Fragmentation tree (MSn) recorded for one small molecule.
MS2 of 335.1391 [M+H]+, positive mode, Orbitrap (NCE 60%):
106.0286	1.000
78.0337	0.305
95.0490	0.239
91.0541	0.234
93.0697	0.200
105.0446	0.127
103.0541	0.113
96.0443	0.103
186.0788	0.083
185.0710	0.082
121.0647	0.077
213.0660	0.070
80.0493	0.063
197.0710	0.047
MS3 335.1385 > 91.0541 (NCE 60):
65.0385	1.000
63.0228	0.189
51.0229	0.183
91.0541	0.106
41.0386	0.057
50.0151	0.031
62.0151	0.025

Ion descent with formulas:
C20H19N2O3+ -(C13H12N2O3)-> C7H7+
Question: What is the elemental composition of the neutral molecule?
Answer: C20H18N2O3
Question: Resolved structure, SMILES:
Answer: C(COc1cccc(NC(=O)c2cccnc2)c1)Oc1ccccc1
